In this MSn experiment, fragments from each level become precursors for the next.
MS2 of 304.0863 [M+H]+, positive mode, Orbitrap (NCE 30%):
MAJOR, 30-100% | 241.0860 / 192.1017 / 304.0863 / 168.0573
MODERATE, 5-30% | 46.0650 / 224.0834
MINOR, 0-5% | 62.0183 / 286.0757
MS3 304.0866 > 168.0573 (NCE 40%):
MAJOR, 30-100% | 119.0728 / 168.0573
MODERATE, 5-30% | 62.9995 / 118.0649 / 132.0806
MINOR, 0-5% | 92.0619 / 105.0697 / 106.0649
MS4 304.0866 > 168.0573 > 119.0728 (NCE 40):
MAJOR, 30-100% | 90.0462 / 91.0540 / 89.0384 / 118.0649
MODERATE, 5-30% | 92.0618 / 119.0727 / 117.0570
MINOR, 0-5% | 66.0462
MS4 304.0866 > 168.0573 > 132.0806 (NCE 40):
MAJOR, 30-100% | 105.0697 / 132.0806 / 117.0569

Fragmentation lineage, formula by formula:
C14H20Cl2NO2+ -(C5H9ClO2)-> C9H11ClN+ -(CH2Cl)-> C8H9N+
C14H20Cl2NO2+ -(C5H9ClO2)-> C9H11ClN+ -(ClH)-> C9H10N+
What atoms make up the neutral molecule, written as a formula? C14H19Cl2NO2. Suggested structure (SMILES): O=C(O)CCCc1ccc(N(CCCl)CCCl)cc1. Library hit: chlorambucil.
